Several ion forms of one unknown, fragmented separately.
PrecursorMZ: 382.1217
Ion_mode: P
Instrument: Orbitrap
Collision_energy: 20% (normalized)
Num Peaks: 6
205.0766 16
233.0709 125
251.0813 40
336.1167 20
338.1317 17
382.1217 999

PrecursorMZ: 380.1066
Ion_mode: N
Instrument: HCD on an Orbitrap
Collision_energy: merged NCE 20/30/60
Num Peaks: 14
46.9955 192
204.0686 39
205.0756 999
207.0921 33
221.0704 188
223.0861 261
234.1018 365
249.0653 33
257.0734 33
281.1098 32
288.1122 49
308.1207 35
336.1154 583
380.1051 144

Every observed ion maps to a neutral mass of 381.1144 from 382.1217 as [M+H]+, 381.1139 from 380.1066 as [M-H]-.
Chemical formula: C20H19N3O3S. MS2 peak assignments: from the [M+H]+ precursor, 233.0709 C15H9N2O+. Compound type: Organic acids and derivatives > Carboxylic acids and derivatives > Amino acids, peptides, and analogues. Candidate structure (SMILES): CSCCC(NC(=O)c1cc(-c2ccccn2)nc2ccccc12)C(=O)O.
